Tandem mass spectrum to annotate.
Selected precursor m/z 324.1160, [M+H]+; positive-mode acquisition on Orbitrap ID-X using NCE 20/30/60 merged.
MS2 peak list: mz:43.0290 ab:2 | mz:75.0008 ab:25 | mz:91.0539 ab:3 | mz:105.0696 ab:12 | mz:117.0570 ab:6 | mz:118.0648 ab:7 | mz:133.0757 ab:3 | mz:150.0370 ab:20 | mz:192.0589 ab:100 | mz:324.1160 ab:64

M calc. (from [M+H]+): 324.1160 - 1.0073 = 323.1087 Da
Entry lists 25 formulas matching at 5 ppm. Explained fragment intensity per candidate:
C18H17N3OS -1.6 ppm, 100%
C13H17F4N3S +2.5 ppm, 100%
C11H14FN9S +3.2 ppm, 100%
Coverage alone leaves C18H17N3OS and C13H17F4N3S tied. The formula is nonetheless C18H17N3OS (-1.6 ppm, RDBE 12).
My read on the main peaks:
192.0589 C9H10N3S+, loss of C9H8O
118.0648 C8H8N+, loss of C10H10N2OS
105.0696 C8H9+, loss of C10H9N3OS
So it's Cc1ccccc1-c1nnc(NC(=O)CCc2ccccc2)s1, which fits C18H17N3OS.
